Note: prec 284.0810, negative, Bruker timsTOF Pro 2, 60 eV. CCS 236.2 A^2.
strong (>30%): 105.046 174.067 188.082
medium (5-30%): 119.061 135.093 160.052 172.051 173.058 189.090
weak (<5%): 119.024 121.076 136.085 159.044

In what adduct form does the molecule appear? [M-H]-
Candidate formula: C12H16ClN3O3
Label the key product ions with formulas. 188.082 C10H10N3O-; 119.061 C7H7N2-; 105.046 C6H5N2-
Identify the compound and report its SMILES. CC(C)c1ncc(Cl)c(C(=O)NC(C)(C)C(=O)O)n1
